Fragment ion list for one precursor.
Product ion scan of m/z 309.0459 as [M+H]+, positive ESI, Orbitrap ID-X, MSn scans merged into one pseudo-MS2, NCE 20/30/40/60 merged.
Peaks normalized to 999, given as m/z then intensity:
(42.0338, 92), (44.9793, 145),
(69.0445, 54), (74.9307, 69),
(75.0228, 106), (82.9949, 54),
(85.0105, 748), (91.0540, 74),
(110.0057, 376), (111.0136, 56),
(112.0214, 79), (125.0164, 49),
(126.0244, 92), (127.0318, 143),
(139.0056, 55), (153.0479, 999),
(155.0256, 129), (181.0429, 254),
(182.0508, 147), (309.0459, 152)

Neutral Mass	308.0386
Formula	C14H13ClN2O2S
Rdbe	9
Smiles	CC(Oc1ccc(Cl)cc1)C(=O)NN=Cc1ccsc1
